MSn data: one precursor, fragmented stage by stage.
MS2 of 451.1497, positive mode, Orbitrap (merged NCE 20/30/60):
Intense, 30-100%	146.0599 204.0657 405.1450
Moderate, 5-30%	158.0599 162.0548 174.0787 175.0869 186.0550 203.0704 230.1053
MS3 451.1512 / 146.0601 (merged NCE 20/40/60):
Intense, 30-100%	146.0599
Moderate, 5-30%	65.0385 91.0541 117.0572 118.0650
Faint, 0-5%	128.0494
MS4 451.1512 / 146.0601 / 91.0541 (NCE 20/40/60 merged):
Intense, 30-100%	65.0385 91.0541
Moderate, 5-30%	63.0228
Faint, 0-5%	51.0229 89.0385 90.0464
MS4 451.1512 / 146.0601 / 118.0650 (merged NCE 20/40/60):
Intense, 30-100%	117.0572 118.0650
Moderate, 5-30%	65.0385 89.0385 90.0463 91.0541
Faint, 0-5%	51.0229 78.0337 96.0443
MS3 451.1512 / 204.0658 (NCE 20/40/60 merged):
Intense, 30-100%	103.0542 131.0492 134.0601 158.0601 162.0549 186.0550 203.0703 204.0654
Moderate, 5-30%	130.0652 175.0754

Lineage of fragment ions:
C24H23N2O7+, minus C15H15NO6 gives C9H8NO+, minus C2HNO gives C7H7+
C24H23N2O7+, minus C15H15NO6 gives C9H8NO+, minus CO gives C8H8N+
C24H23N2O7+, minus C13H13NO4 gives C11H10NO3+
Q: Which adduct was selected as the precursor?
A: [M+H]+
Q: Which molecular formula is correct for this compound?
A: C24H22N2O7
Q: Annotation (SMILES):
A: Cc1cc(=O)oc2cc(OC(C)C(=O)NC(Cc3c[nH]c4ccc(O)cc34)C(=O)O)ccc12
Q: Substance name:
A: 5-hydroxy-N-{2-[(4-methyl-2-oxo-2H-chromen-7-yl)oxy]propanoyl}tryptophan
